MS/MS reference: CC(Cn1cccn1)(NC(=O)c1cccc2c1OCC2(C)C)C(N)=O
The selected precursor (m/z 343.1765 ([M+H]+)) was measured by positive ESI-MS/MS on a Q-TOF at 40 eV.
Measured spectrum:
- intense (>30%): 175.0762 [C11H11O2+]
- moderate (5-30%): 133.0290 [C8H5O2+] 230.1180 [C14H16NO2+]
- faint (<5%): 202.1233 [C13H16NO+]
